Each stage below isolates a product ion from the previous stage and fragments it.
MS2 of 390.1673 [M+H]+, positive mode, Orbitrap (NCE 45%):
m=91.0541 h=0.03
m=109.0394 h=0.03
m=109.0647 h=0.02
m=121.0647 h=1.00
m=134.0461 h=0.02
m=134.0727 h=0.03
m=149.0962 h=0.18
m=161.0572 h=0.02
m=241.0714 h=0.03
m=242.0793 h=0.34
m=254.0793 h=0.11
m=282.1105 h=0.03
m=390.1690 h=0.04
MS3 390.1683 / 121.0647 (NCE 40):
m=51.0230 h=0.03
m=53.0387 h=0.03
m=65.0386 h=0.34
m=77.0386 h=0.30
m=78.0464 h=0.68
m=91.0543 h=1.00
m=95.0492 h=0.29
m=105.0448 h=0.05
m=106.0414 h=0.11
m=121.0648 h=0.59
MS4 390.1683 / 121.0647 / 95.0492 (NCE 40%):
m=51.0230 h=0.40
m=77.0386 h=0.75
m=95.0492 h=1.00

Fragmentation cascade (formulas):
C20H20N7O2+, minus C12H11N7O gives C8H9O+, minus C2H2 gives C6H7O+
formula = C20H19N7O2
smiles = COc1ccc(CCCn2ncc3c2nc(N)n2nc(-c4ccco4)nc32)cc1
